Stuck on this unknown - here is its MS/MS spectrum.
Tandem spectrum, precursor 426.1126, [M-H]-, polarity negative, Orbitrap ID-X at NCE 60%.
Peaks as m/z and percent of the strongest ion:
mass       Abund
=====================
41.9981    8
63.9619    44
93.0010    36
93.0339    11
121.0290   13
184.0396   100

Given [M-H]-, one obtains M = 426.1126 + 1.0073 = 427.1199 Da.
Accurate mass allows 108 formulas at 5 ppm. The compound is C21H21N3O5S (-0.7 ppm, 13 rings plus double bonds).
Top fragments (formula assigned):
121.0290 C7H5O2-, loss of C14H15N3O3S
93.0339 C6H5O-, loss of C15H15N3O4S
93.0010 C2H5O2S-, loss of C19H15N3O3
63.9619 O2S-, loss of C21H20N3O3
41.9981 CNO-, loss of C20H20N2O4S; cyanate
Annotated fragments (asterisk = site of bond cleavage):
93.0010 *S(=O)(=O)CC
The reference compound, CCS(=O)(=O)c1ccc(-c2ccc(NC(=O)c3c(OC)cccc3OC)cc2)nn1, has the formula C21H21N3O5S.
